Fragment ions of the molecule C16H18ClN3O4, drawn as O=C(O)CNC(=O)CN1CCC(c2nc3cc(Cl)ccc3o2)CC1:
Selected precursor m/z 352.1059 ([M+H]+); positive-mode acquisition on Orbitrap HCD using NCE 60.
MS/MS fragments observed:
94.065 (32), 96.081 (999), 171.068 (30), 194.037 (31), 206.037 (991), 249.079 (71)
